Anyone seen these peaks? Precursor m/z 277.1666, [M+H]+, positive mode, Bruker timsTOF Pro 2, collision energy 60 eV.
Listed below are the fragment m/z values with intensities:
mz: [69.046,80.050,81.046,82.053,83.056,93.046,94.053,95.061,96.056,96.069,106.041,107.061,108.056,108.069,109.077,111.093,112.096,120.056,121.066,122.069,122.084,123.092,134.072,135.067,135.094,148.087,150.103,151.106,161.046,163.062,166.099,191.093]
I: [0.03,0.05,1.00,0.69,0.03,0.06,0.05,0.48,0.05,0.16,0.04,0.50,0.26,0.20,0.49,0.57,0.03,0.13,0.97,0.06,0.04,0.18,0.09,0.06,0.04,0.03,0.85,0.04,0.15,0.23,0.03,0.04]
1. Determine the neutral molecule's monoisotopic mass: 276.1586
2. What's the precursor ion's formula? C14H21N4O2+
3. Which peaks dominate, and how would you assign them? 111.093 C6H11N2+, 109.077 C6H9N2+, 107.061 C6H7N2+, 82.053 C4H6N2+, 81.046 C4H5N2+
4. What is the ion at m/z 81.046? C4H5N2+
5. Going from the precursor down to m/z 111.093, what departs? C8H10N2O2
6. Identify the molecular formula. C14H20N4O2
7. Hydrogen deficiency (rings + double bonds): 7
8. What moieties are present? imidazole
9. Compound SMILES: CCCc1nccn1Cc1noc(C2CCOCC2)n1
